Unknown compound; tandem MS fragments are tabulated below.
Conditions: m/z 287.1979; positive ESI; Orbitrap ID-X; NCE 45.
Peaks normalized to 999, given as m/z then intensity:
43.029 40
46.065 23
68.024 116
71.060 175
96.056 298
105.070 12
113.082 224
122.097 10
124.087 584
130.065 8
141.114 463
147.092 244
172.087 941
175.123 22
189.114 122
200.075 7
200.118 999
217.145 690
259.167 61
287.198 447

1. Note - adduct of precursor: [M+H]+
2. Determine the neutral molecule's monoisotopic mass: 286.1906
3. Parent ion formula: C15H23N6+
4. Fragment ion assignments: 259.167 C13H19N6+
5. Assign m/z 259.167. C13H19N6+
6. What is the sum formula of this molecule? C15H22N6
7. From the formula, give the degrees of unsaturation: 8
8. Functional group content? aniline nitrogen, benzene ring
9. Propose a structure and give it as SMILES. CCNc1nc(NCC)nc(Nc2ccc(C)c(C)c2)n1
